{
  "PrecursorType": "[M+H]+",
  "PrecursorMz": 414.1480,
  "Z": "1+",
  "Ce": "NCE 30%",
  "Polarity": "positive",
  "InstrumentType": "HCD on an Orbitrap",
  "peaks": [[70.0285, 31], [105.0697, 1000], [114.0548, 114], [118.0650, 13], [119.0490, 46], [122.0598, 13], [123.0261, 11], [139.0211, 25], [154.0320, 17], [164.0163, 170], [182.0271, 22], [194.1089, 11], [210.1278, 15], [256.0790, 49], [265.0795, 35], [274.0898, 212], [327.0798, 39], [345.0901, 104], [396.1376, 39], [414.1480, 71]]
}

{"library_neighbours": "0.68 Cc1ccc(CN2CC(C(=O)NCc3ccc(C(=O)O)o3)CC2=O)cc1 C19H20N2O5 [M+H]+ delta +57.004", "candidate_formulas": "C12H27Cl2F2N5O4 (-0.2 ppm), C21H23N3O4S (-0.5 ppm), C15H24N7O3PS (+2.0 ppm); 86 CHNOPSFCl formulas within 5 ppm", "formula": "C21H23N3O4S", "precursor_ion": "C21H24N3O4S+", "rdbe": "12", "smiles": "Cc1cccc(CN2N=C(C(=O)N3CCOCC3)S(=O)(=O)c3ccc(C)cc32)c1"}
